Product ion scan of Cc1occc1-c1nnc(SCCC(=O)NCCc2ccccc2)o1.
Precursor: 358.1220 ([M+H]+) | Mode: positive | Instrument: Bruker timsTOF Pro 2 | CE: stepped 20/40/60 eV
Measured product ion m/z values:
77.039:6 79.054:8 103.055:7 105.070:100 122.097:15 176.108:80 209.038:15 237.033:14
Collision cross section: 183.0
